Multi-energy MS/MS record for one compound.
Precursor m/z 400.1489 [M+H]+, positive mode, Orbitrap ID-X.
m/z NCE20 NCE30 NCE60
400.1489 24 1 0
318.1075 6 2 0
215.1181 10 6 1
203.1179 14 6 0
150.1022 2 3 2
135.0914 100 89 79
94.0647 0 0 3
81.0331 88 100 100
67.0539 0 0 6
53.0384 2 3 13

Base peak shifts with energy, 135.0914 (C8H11N2+) first, then 81.0331 (C5H5O+) at the top of the ramp.
formula: C21H22FN3O2S
smiles: Cn1nc(CN(Cc2ccco2)C(=O)CSc2ccc(F)cc2)c2c1CCC2
